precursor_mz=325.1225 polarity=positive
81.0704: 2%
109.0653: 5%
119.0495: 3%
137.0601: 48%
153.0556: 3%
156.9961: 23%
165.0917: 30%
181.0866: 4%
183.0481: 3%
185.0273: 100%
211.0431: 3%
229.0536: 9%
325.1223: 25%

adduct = [M+H]+
candidate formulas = C15H20N2O4S (+2.6 ppm), C10H18ClF5N4 (+3.7 ppm), C13H23ClFN2O2P (-5.4 ppm), C10H18F2N6O2S (-8.6 ppm), C8H12F4N10 (-9.3 ppm); 60 CHNOPSFCl formulas within 10 ppm
formula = C15H20N2O4S
fragments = 229.0536 C10H13O4S+; 185.0273 C8H9O3S+; 165.0917 C10H13O2+; 137.0601 C8H9O2+; 109.0653 C7H9O+
smiles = CCOc1ccc(OCC)c(S(=O)(=O)n2nc(C)cc2C)c1
instrument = Bruker timsTOF Pro 2
collision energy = 20 eV
